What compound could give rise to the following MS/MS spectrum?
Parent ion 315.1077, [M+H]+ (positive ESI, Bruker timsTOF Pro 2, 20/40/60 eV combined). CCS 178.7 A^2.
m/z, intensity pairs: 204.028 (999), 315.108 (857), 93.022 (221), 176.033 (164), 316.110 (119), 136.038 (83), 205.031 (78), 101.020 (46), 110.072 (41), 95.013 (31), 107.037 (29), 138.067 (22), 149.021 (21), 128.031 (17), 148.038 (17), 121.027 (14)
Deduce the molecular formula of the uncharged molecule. C13H13F3N4O2
SMILES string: c1nc(OCC(F)(F)F)ccc1C(=O)N(C)c1cnn(C)c1
